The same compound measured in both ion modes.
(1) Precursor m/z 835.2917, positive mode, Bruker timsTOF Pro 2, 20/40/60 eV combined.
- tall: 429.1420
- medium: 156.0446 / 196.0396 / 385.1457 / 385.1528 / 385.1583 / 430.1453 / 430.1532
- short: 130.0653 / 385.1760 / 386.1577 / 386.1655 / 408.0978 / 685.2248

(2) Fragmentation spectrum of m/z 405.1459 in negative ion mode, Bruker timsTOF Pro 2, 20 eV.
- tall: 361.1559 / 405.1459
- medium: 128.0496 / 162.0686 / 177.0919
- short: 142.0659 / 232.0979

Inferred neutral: 406.1512 from 835.2917 as [2M+Na]+, 406.1532 from 405.1459 as [M-H]-
formula: C23H22N2O5
fragments: from the [2M+Na]+ precursor, 429.1420 C23H22N2NaO5+, 385.1528 C22H22N2NaO3+, 156.0446 C10H6NO+, 130.0653 C9H8N+
smiles: COc1cc2c(cc1OC)C(CC(=O)O)N(C(=O)c1cccc3cccnc13)CC2
name: 2-[6,7-dimethoxy-2-(quinoline-8-carbonyl)-1,2,3,4-tetrahydroisoquinolin-1-yl]acetic acid
